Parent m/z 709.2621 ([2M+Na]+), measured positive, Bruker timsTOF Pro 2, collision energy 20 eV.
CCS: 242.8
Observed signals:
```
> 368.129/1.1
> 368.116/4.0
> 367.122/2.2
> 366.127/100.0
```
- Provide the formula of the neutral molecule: C15H22FN3O3S
